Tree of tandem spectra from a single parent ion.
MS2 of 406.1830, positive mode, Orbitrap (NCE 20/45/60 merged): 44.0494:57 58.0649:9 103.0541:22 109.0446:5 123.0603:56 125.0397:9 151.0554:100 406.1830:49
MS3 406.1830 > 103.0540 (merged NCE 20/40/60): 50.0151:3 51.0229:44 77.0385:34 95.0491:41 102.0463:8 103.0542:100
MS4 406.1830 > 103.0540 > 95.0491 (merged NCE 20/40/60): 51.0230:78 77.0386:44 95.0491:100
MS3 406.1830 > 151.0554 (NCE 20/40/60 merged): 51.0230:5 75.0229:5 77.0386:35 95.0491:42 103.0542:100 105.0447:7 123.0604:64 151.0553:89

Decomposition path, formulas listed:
C22H26F2NO4+ -(C14H19F2NO4)-> C8H7+
C22H26F2NO4+ -(C13H18FNO3)-> C9H8FO+
Note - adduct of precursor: [M+H]+
Which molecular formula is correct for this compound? C22H25F2NO4
Class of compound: Benzopyrans / 1-benzopyrans
Structure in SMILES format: OC(CNCC(O)C1CCc2cc(F)ccc2O1)C1CCc2cc(F)ccc2O1
Compound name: Levonebivolol
